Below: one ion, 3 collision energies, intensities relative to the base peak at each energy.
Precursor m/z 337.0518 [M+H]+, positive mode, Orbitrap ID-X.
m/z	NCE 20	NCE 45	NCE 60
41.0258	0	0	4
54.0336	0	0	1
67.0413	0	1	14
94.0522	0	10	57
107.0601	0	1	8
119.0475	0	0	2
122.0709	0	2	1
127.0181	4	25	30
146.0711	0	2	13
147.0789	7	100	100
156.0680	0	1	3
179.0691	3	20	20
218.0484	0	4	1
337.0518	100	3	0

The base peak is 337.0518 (C14H14ClN4O2S+) when the collision energy is low and 147.0789 (C8H9N3+) when it is high.
Formula	C14H13ClN4O2S
Smiles	c1(Cl)ccc(NS(=O)(=O)c2ccc3nnc(CC)n3c2)cc1
